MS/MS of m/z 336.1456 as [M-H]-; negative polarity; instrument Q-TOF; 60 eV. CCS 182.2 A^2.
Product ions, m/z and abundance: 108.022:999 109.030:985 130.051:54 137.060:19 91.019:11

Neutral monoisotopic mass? 337.1525
Precursor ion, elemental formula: C17H22NO6-
Give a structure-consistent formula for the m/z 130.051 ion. C5H8NO3-
Composition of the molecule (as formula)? C17H23NO6
Determine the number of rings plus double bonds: 7
Does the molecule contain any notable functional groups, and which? carboxylic acid; amide; benzene ring; morpholine
Propose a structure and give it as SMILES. c1(OCC)ccccc1OCCCC(=O)N1CCOCC1C(=O)O
State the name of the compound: 4-[4-(2-ethoxyphenoxy)butanoyl]morpholine-3-carboxylic acid
